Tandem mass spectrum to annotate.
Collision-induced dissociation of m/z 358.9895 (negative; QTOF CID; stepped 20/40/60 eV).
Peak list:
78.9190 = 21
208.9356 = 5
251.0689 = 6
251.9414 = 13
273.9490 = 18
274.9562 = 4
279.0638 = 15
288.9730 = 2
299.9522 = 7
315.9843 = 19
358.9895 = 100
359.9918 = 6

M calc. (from [M-H]-): 358.9895 + 1.0073 = 359.9968 Da
Elemental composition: C13H9BrN6O2, -0.7 ppm, RDBE 12.
With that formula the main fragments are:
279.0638 C13H7N6O2-, loss of hydrogen bromide (BrH)
251.0689 C12H7N6O-, loss of CHBrO
208.9356 C7H2BrN2O-, loss of C6H6N4O
78.9190 Br-, loss of C13H8N6O2; bromide
Fragment-to-structure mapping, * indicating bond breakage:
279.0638 *c1cc(-c2nc(-c3cnn(C)c3)no2)c2[nH]c(=O)[nH]c2c1
208.9356 *c1cc(Br)cc2[nH]c(=O)[nH]c12
Annotation: Cn1cc(-c2noc(-c3cc(Br)cc4[nH]c(=O)[nH]c34)n2)cn1, C13H9BrN6O2
